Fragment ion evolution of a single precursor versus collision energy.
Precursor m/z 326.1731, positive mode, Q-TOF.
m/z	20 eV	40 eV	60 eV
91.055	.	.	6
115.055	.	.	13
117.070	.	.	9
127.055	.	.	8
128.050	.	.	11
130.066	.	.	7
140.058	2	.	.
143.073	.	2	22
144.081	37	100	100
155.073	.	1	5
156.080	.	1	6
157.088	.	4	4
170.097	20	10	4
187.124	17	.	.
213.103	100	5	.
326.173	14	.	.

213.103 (C13H13N2O+) rules the low-energy spectrum, and 144.081 (C10H10N+) rules the high-energy one.
Adduct	[M+H]+
Fragments	213.103 C13H13N2O+, 187.124 C12H15N2+, 170.097 C12H12N+, 144.081 C10H10N+, 143.073 C10H9N+, 128.050 C9H6N+, 115.055 C9H7+
Formula	C16H19N7O
Smiles	Cn1nnc(CNC(=O)N2CCCn3c(cc4ccccc43)C2)n1
